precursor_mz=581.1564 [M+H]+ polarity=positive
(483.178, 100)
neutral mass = 580.1483
candidate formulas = C38H22F2O4 (+0.9 ppm), C23H26FN6O9P (+1.4 ppm), C14H33Cl2F3N10O3S2 (-2.8 ppm), C25H30ClF4N2O5P (-4.4 ppm); 424 CHNOPSFCl formulas within 5 ppm
formula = C23H26FN6O9P
precursor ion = C23H27FN6O9P+
fragments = 483.178 C23H24FN6O5+
class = Benzenoids > Benzene and substituted derivatives > Aniline and substituted anilines
smiles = COc1cc(Nc2ncc(F)c(Nc3ccc4c(n3)N(COP(=O)(O)O)C(=O)C(C)(C)O4)n2)cc(OC)c1OC
name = Fostamatinib
instrument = Orbitrap ID-X
collision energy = 15% (normalized)
